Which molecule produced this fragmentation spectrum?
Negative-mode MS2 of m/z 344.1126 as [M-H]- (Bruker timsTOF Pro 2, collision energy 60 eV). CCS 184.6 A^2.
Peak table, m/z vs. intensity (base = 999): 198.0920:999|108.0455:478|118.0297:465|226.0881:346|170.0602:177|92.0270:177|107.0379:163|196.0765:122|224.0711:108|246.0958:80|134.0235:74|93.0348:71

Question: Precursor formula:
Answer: C16H17F3NO4-
Question: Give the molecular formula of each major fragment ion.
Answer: 198.0920 C13H12NO-, 170.0602 C11H8NO-, 118.0297 C7H4NO-, 108.0455 C6H6NO-, 92.0270 C6H4O-
Question: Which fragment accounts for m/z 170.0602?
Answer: C11H8NO-
Question: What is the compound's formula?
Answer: C16H18F3NO4
Question: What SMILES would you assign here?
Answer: C(F)(F)(F)C1CCCCC1C(=O)Nc1cccc(OCC(=O)O)c1
Question: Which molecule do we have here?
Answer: rac-2-{3-[(1R,2S)-2-(trifluoromethyl)cyclohexaneamido]phenoxy}acetic acid
